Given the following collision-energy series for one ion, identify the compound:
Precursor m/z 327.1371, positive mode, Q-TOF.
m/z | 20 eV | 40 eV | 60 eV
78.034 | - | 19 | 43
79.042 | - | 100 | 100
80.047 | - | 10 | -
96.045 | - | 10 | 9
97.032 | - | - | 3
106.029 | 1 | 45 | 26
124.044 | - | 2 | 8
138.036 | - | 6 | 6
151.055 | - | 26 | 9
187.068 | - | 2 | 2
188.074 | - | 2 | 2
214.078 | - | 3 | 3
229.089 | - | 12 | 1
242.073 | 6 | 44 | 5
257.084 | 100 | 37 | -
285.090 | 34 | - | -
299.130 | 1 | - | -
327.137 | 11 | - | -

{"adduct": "[M+H]+", "fragments": "285.090 C13H10FN6O+, 106.029 C6H4NO+, 78.034 C5H4N+", "formula": "C16H15FN6O", "smiles": "CC(C)n1nnnc1-c1ccc(NC(=O)c2ccncc2)cc1F"}
